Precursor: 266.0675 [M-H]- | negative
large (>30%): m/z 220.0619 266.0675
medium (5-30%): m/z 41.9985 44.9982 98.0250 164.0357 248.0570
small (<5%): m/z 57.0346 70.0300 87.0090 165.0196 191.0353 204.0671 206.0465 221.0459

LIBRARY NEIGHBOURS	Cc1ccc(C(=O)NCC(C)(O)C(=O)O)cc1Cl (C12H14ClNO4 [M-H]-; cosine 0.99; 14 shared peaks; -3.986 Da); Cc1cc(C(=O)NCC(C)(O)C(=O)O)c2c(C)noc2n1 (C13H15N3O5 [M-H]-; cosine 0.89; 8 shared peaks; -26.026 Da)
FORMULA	C12H13NO6
GROUPS	carboxylic acid, amide, alcohol, benzene ring
SMILES	c12cc(C(=O)NCC(C)(O)C(=O)O)ccc1OCO2
INSTRUMENT	Orbitrap ID-X
COLLISION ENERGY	NCE 30
